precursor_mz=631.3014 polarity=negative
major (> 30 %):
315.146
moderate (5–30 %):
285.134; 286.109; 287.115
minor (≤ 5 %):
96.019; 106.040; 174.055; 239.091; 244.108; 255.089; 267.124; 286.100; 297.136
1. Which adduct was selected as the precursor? [2M-H]-
2. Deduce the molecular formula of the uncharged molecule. C16H20N4O3
3. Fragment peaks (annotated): 315.146 C16H19N4O3-; 287.115 C14H15N4O3-; 96.019 C3H2N3O-
4. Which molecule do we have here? 3-ethoxy-4-methyl-N-[(2R,3S)-2-(1H-1,2,4-triazol-5-yl)oxolan-3-yl]benzamide
5. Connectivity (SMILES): CCOc1cc(C(=O)NC2CCOC2c2ncn[nH]2)ccc1C
6. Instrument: Bruker timsTOF Pro 2
7. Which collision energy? 60 eV
8. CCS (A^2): 251.6
